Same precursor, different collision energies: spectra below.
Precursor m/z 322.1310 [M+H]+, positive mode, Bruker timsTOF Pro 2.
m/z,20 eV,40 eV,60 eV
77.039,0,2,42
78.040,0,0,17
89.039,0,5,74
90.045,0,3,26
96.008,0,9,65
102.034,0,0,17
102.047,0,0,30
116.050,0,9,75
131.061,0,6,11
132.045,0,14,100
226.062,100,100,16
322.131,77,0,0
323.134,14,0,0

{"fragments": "226.062 C12H8N3O2+, 131.061 C8H7N2+, 89.039 C7H5+, 77.039 C6H5+", "formula": "C17H15N5O2", "smiles": "Cc1cc(C)n(Cc2cccc(-c3noc(-c4ccon4)n3)c2)n1"}
